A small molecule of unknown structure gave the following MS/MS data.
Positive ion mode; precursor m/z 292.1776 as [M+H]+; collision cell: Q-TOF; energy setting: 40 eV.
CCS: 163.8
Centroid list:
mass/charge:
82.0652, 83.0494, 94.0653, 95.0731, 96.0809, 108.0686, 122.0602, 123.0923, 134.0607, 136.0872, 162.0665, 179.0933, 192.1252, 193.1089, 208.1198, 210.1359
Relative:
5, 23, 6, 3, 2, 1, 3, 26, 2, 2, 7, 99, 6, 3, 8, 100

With [M+H]+ as the ion type, we get M = 292.1776 - 1.0073 = 291.1703.
10 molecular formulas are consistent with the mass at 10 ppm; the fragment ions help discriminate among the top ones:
C14H21N5O2 +2.7 ppm, 100%
C12H26N3O3P -2.9 ppm, 96%
C9H22ClN9 +5.7 ppm, 98%
On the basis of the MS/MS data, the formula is C14H21N5O2 (+2.7 ppm; 7 rings and double bonds).
Product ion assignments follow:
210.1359 C9H16N5O+, loss of C5H6O
208.1198 C9H14N5O+, loss of C5H8O
192.1252 C9H14N5+, loss of C5H8O2
179.0933 C8H11N4O+, loss of C6H11NO
162.0665 C8H8N3O+, loss of C6H14N2O
95.0731 C6H9N+, loss of C8H13N4O2
94.0653 C6H8N+, loss of C8H14N4O2
83.0494 C5H7O+, loss of C9H15N5O
82.0652 C5H8N+, loss of C9H14N4O2
The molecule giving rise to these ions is CNC(=O)c1nc(C2CCN(C(=O)C3CC3C)CC2)n[nH]1 (C14H21N5O2).
Isomers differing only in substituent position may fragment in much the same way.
